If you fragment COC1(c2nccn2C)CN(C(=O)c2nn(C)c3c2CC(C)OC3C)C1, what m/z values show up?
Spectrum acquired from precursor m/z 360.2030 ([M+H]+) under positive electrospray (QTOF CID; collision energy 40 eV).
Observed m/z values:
**+++ (>30%)** 139.087; 149.072; 193.098
**++ (5-30%)** 107.061; 155.082
**+ (<5%)** 136.064; 151.087; 193.063
Ion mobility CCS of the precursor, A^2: 188.1
